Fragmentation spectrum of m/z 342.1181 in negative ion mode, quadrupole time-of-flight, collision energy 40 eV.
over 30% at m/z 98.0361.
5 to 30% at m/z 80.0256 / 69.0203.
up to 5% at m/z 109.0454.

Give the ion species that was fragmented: [M-H]-. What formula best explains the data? C17H15F2N5O. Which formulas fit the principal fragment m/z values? 109.0454 C7H6F-; 69.0203 CHN4-. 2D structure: O=C(Cn1cnnn1)NC(Cc1cccc(F)c1)c1cccc(F)c1.
